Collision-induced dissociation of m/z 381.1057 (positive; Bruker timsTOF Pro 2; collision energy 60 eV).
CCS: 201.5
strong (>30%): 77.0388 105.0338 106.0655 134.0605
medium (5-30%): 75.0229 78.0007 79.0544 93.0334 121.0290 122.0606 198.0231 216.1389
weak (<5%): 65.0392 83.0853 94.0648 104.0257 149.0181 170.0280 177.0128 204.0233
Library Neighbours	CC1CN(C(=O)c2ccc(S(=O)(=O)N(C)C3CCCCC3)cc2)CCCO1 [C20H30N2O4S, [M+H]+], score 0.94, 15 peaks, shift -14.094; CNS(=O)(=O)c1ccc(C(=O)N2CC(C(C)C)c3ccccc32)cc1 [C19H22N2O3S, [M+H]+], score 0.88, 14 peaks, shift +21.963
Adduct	[M+H]+
Formula	C16H20N4O3S2
Fragments	105.0338 C7H5O+; 79.0544 C6H7+; 77.0388 C6H5+
Smiles	CN(C1CCCCC1)S(=O)(=O)c1ccc(C(=O)Nc2nncs2)cc1
